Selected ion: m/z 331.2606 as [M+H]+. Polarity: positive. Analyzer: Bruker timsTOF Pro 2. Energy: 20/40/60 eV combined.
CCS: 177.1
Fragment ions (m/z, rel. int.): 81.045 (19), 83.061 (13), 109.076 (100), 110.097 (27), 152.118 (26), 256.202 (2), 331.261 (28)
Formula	C18H30N6
Smiles	CCn1cc(CN(C)CC2CCCN(C)C2c2cncn2C)cn1
